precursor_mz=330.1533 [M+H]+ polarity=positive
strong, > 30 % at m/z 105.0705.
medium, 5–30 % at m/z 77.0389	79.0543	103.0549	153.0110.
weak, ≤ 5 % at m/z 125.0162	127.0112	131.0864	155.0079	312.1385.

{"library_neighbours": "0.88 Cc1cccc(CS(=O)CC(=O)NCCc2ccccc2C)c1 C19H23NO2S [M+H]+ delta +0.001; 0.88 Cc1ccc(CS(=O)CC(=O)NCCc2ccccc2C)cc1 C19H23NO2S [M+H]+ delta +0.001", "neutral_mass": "329.1449", "candidate_formulas": "C19H23NO2S (+3.3 ppm), C12H24FNO8 (-7.8 ppm), C10H22F2N5O3P (+9.7 ppm); 41 CHNOPSFCl formulas within 10 ppm", "formula": "C19H23NO2S", "rdbe": "9", "smiles": "Cc1ccccc1CCNC(=O)CS(=O)Cc1ccccc1C", "instrument": "Bruker timsTOF Pro 2", "collision_energy": "20/40/60 eV combined", "ccs": "174.3"}
